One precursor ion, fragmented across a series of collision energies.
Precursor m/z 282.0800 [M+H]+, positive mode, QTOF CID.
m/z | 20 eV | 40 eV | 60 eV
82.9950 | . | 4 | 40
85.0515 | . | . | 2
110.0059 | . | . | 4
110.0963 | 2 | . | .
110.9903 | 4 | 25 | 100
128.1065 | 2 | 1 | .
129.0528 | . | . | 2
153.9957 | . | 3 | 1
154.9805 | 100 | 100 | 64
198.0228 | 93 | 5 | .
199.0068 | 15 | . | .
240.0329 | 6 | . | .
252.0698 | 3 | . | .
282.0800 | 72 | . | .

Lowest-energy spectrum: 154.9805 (C6H3O3S+) on top. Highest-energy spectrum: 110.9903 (C5H3OS+) on top.
{"fragments": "199.0068 C8H7O4S+, 198.0228 C8H8NO3S+, 154.9805 C6H3O3S+, 110.9903 C5H3OS+, 82.9950 C4H3S+", "formula": "C13H15NO4S", "smiles": "O=C(O)c1ccc(C(=O)N2CCOCC2C2CC2)s1"}
